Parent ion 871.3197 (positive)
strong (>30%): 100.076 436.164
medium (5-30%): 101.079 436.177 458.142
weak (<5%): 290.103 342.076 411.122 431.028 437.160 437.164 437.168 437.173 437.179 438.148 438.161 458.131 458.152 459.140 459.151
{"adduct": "[2M+H]+", "formula": "C19H25N5O5S", "precursor_ion": "C38H51N10O10S2+", "name": "1-methyl-4-(methylsulfamoyl)-N-{4-[2-(morpholin-4-yl)acetamido]phenyl}-1H-pyrrole-2-carboxamide", "smiles": "CNS(=O)(=O)c1cc(C(=O)Nc2ccc(NC(=O)CN3CCOCC3)cc2)n(C)c1", "instrument": "Bruker timsTOF Pro 2", "collision_energy": "60 eV"}
